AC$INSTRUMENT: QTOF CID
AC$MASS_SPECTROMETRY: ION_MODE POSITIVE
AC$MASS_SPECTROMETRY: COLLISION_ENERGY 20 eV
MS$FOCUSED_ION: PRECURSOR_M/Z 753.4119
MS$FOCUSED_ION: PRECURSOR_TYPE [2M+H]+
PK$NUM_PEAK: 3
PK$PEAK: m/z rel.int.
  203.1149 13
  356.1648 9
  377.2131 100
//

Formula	C21H24N6O
Precursor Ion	C42H49N12O2+
Groups	lactam, tertiary amine, benzene ring
Smiles	Cc1cccc(C)c1-n1nnnc1CN1CCNC(=O)CC1c1ccccc1
Name	1-{[1-(2,6-dimethylphenyl)-1H-1,2,3,4-tetrazol-5-yl]methyl}-7-phenyl-1,4-diazepan-5-one
